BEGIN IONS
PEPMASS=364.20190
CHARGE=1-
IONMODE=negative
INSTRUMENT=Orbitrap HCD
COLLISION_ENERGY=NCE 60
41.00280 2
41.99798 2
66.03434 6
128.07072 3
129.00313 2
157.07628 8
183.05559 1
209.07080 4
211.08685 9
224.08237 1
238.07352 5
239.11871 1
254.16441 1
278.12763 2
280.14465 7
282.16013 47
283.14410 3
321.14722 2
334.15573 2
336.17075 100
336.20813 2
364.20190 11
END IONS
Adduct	[M-H]-
Formula	C22H27N3O2
Name	N-[5-(AZEPANE-1-CARBONYL)-2-METHYLQUINOLIN-7-YL]CYCLOBUTANECARBOXAMIDE
Smiles	Cc1ccc2c(C(=O)N3CCCCCC3)cc(NC(=O)C3CCC3)cc2n1
